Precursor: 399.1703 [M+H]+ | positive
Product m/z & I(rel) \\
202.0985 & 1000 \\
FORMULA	C20H23ClN6O
PRECURSOR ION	C20H24ClN6O+
GROUPS	tertiary amine; pyridine; piperazine; pyrazole; aryl chloride
SMILES	Cc1nn(C)c(Oc2cccnc2)c1CN1CCN(c2ccncc2Cl)CC1
INSTRUMENT	Bruker timsTOF Pro 2
COLLISION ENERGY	20 eV
CCS	194.8
